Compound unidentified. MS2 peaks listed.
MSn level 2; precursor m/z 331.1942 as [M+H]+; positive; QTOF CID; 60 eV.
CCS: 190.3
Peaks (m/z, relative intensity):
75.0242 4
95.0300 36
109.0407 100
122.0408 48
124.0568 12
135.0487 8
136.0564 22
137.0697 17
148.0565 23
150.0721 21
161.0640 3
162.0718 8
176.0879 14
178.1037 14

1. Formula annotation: C18H23FN4O
2. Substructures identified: amide; aniline nitrogen; benzene ring; piperidine; pyrazole; aryl fluoride
3. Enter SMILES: CCn1nc(C)cc1C(=O)NC1CCCN(c2cccc(F)c2)C1
4. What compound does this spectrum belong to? 1-ethyl-N-[1-(3-fluorophenyl)piperidin-3-yl]-3-methyl-1H-pyrazole-5-carboxamide
